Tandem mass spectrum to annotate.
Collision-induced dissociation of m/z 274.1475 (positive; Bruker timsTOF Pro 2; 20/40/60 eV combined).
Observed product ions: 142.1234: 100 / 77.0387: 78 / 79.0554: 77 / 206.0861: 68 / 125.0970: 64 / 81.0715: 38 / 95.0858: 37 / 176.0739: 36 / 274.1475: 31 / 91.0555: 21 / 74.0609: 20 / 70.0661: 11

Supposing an [M+H]+ ion, M works out to 274.1475 - 1.0073 = 273.1402 Da.
The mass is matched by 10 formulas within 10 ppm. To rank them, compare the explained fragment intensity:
C11H17F2N5O +0.4 ppm, 93%
C13H23NO3S +1.3 ppm, 93%
C13H20FNO4 +9.5 ppm, 81%
Fragment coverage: C13H23NO3S equals C11H17F2N5O. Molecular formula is C13H23NO3S (+1.3 ppm, RDBE 3).
Top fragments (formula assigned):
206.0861 C8H16NO3S+, loss of C5H8
176.0739 C7H14NO2S+, loss of C6H10O
142.1234 C8H16NO+, loss of C5H8O2S
125.0970 C8H13O+, loss of C5H11NO2S
95.0858 C7H11+, loss of C6H13NO3S
91.0555 C7H7+, loss of C6H17NO3S
81.0715 C6H9+, loss of C7H15NO3S
79.0554 C6H7+, loss of C7H17NO3S
77.0387 C6H5+, loss of C7H19NO3S
Top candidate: 1-cyclobutyl-N-{5-oxaspiro[3.5]nonan-8-yl}methanesulfonamide, C13H23NO3S, SMILES O=S(=O)(CC1CCC1)NC1CCOC2(CCC2)C1
